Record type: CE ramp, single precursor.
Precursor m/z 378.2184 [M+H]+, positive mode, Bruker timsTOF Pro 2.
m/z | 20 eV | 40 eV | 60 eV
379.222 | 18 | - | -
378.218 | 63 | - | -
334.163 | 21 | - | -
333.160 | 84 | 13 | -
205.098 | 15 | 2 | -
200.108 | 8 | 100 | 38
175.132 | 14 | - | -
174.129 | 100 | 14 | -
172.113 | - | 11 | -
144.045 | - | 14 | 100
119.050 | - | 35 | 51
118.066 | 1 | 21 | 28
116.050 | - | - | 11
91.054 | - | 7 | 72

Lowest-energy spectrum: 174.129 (C12H16N+) on top. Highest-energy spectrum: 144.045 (C9H6NO+) on top.
Interpreted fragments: 333.160 C21H21N2O2+, 205.098 C11H13N2O2+, 200.108 C13H14NO+, 174.129 C12H16N+, 172.113 C12H14N+, 144.045 C9H6NO+, 119.050 C8H7O+, 118.066 C8H8N+
Neutral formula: C23H27N3O2
Known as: N-{[3-(ethylcarbamoyl)phenyl]methyl}-1-(2-methylpropyl)-1H-indole-3-carboxamide
Which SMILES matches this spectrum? CCNC(=O)c1cccc(CNC(=O)c2cn(CC(C)C)c3ccccc23)c1
